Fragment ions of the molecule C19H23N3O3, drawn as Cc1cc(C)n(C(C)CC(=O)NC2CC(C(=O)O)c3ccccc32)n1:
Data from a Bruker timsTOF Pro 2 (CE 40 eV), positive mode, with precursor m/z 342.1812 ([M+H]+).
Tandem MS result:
(133.065,1.000) C9H9O+|(97.077,0.929) C5H9N2+|(115.055,0.604) C9H7+|(165.103,0.441) C9H13N2O+|(86.061,0.251) C4H8NO+|(123.092,0.204) C7H11N2+|(117.070,0.204) C9H9+|(161.060,0.165) C10H9O2+
CCS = 185.7
